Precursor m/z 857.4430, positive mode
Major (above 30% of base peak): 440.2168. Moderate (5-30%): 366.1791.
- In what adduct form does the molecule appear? [2M+Na]+
- what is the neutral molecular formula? C22H31N3O5
- Interpreted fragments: 366.1791 C19H25N3NaO3+
- What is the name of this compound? methyl 3-{4-[2-(2-oxo-1,3-oxazinan-3-yl)-3-phenylpropanoyl]piperazin-1-yl}butanoate
- SMILES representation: COC(=O)CC(C)N1CCN(C(=O)C(Cc2ccccc2)N2CCCOC2=O)CC1
- Instrument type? Bruker timsTOF Pro 2
- Collision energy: 20/40/60 eV combined
- CCS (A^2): 285.9
